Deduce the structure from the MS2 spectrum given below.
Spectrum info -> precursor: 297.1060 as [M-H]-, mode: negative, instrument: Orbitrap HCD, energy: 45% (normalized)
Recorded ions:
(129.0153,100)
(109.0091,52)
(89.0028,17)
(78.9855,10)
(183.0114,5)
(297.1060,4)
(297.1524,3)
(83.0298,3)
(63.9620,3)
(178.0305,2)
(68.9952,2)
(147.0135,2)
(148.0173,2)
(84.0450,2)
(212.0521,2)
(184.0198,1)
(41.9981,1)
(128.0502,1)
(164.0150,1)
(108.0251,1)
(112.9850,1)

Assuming [M-H]-, subtracting the adduct gives 297.1060 + 1.0073 = 298.1133 Da for the neutral.
We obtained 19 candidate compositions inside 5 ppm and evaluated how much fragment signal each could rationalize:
C7H16F2N8OS -1.0 ppm, 78%
C14H16F2N2O3 +1.3 ppm, 89%
C8H17F2N6O2P +4.7 ppm, 81%
The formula C14H16F2N2O3 best accounts for the observed fragments, at +1.3 ppm and RDBE 7.
Peak-by-peak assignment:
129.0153 C6H3F2O-, loss of C8H12N2O2
109.0091 C6H2FO-, loss of C8H13FN2O2
89.0028 C6HO-, loss of C8H14F2N2O2
83.0298 C5H4F-, loss of C9H11FN2O3
These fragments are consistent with 2,6-difluoro-3-hydroxy-N-[1-(2-oxopyrrolidin-1-yl)propan-2-yl]benzamide, C14H16F2N2O3 (CC(CN1CCCC1=O)NC(=O)c1c(F)ccc(O)c1F).
This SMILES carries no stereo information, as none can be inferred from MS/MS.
